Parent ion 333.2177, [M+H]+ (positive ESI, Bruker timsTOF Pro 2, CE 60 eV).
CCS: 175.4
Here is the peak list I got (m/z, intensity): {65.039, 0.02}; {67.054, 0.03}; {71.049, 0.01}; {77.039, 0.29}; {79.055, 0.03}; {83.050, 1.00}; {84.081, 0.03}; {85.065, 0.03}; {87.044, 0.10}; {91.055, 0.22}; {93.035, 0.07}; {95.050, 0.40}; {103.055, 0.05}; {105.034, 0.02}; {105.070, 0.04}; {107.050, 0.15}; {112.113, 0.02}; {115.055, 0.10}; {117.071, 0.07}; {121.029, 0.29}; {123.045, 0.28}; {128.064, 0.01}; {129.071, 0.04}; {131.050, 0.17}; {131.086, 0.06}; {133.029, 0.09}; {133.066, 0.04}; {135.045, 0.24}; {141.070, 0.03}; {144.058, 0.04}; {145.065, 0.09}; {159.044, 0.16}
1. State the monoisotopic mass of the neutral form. 332.2100
2. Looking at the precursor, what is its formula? C19H29N2O3+
3. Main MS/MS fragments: 123.045 C7H7O2+, 121.029 C7H5O2+, 95.050 C6H7O+, 83.050 C5H7O+, 77.039 C6H5+
4. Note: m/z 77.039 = C6H5+
5. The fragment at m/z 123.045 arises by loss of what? C12H22N2O
6. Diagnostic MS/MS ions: 77.039 = phenyl
7. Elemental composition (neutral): C19H28N2O3
8. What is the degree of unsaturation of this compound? 7
9. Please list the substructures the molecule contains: amide; primary amine; benzene ring; piperidine
10. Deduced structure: CC(N)C1CCCN(C(=O)c2ccccc2OCC2CCCO2)C1
